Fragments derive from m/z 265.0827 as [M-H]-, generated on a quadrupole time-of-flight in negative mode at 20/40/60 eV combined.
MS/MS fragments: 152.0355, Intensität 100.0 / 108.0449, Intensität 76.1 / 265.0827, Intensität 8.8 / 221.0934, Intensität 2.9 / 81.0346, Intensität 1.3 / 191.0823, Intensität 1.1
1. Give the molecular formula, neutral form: C12H14N2O5
2. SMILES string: O=C(O)C1COCCN1C(=O)c1coc(C2CC2)n1
